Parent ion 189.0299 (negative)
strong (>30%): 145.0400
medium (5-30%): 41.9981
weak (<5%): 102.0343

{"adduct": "[M-H]-", "formula": "C9H6N2O3", "precursor_ion": "C9H5N2O3-", "fragments": "145.0400 C8H5N2O-, 41.9981 CNO-", "smiles": "O=C(O)c1n[nH]c(=O)c2ccccc12", "instrument": "Orbitrap ID-X", "collision_energy": "NCE 20%"}
